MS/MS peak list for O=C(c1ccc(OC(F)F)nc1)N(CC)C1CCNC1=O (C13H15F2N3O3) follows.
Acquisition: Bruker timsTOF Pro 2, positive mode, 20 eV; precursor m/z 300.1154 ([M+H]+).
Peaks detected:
- peak_mz 122.0242; I 5
- peak_mz 127.0869; I 5
- peak_mz 172.0211; I 100
- peak_mz 300.1157; I 17
Collision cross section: 166.2
